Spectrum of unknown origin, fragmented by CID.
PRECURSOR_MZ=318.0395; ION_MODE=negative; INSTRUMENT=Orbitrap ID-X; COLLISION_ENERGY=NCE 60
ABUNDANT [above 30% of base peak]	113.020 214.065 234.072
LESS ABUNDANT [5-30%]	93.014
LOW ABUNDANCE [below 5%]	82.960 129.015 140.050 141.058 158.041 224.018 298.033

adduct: [M-H]-
formula: C16H11F2NO2S
smiles: c1cccc2cc(NS(=O)(=O)c3c(F)cccc3F)ccc12
